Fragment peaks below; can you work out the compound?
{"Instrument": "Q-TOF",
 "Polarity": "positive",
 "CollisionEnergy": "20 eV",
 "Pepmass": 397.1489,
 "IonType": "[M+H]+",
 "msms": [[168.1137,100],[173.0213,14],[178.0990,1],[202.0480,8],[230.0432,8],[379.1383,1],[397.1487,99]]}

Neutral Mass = 396.1409
Precursor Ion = C18H20F3N4O3+
Fragments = 230.0432 C10H7F3NO2+, 202.0480 C9H7F3NO+, 173.0213 C8H4F3O+, 168.1137 C8H14N3O+
Formula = C18H19F3N4O3
Rdbe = 10
Groups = amide; benzene ring; pyrazole; trifluoromethyl
Smiles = O=C(CNC(=O)c1ccccc1C(F)(F)F)Nc1cnn(CC2CCCO2)c1
